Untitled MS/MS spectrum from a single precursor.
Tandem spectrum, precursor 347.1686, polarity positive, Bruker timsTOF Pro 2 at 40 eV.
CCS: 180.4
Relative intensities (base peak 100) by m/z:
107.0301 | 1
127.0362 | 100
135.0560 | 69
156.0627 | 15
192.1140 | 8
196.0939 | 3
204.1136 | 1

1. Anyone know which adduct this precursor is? [M+H]+
2. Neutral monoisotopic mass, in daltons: 346.1605
3. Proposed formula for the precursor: C18H21F2N4O+
4. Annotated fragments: 192.1140 C10H14N3O+; 156.0627 C8H8F2N+; 135.0560 C7H7N2O+; 127.0362 C7H5F2+
5. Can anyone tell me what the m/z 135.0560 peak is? C7H7N2O+
6. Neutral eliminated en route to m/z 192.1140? C8H7F2N
7. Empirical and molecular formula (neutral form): C18H20F2N4O
8. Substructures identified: amide, tertiary amine, benzene ring, pyrazole, aryl fluoride
9. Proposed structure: n1[nH]c2c(c1C(=O)NCC1CCN1Cc1cc(F)ccc1F)CCC2
10. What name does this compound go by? N-({1-[(2,5-difluorophenyl)methyl]azetidin-2-yl}methyl)-1H,4H,5H,6H-cyclopenta[c]pyrazole-3-carboxamide
